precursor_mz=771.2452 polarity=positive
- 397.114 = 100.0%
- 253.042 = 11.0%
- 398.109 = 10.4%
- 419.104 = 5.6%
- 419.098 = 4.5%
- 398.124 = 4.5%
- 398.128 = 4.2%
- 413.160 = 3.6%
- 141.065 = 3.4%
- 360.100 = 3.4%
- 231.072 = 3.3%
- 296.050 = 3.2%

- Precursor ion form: [2M+Na]+
- Neutral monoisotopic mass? 374.1278
- Top-ranked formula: C19H19FN2O5
- What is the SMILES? O=C(O)CC(NC(=O)C1CC(=O)N(Cc2ccco2)C1)c1ccc(F)cc1
- Instrument: Bruker timsTOF Pro 2
- Energy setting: 60 eV
- CCS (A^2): 270.3
